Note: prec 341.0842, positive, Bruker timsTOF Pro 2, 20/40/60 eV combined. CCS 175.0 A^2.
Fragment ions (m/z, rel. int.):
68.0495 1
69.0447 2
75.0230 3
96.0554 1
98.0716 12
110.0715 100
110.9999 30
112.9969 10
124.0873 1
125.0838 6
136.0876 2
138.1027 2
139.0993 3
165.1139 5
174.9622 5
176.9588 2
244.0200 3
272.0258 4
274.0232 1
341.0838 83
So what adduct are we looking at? [M+H]+. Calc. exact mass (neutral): 340.0761. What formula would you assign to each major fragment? 165.1139 C8H13N4+; 125.0838 C5H9N4+; 110.9999 C6H4Cl+; 110.0715 C5H8N3+; 98.0716 C4H8N3+. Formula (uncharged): C14H17ClN4O2S. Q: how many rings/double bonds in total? 8. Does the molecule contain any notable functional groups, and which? sulfonamide; benzene ring; aryl chloride. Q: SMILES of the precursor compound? C=CCN(Cc1nnc(C)n1C)S(=O)(=O)c1cccc(Cl)c1.
